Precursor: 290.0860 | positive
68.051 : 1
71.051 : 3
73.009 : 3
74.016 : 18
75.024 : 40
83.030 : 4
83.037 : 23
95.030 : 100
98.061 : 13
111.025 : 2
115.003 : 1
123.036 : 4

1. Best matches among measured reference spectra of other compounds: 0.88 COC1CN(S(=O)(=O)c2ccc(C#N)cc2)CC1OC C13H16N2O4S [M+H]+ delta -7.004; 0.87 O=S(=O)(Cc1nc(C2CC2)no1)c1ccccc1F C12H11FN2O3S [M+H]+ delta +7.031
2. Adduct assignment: [M+H]+
3. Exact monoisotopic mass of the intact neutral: 289.0784
4. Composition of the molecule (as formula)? C12H16FNO4S
5. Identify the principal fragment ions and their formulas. 123.036 C3H9NO2S+, 98.061 C5H8NO+, 95.030 C6H4F+, 83.037 C4H5NO+
6. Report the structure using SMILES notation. COC1CN(S(=O)(=O)c2ccccc2F)CC1OC
7. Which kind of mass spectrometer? Bruker timsTOF Pro 2
8. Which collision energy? 60 eV
9. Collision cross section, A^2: 154.2
